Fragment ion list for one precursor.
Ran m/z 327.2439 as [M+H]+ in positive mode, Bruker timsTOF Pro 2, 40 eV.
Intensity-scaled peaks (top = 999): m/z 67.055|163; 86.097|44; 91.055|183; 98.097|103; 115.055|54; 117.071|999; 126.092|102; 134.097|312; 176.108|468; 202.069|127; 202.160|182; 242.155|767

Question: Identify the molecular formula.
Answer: C21H30N2O
Question: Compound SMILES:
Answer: O=C(CC1C=CCC1)NC(Cc1ccccc1)CN1CCCCC1
Question: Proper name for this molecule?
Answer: 2-(cyclopent-2-en-1-yl)-N-[1-phenyl-3-(piperidin-1-yl)propan-2-yl]acetamide
